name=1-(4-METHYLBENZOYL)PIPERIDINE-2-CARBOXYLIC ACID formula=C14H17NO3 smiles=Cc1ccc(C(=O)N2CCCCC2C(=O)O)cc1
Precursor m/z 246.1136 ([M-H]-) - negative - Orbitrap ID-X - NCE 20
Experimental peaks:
91.055 3 | 110.061 6 | 198.092 3 | 200.107 38 | 202.123 31
232.097 4 | 246.113 100
